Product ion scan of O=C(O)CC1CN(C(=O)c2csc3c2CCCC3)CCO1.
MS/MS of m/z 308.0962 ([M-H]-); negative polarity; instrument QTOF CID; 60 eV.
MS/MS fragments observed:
mz,intensity,formula
82.9943,6,C4H3S-
109.0116,15,C6H5S-
111.0254,5,
137.0430,100,C8H9S-
Collision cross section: 181.1
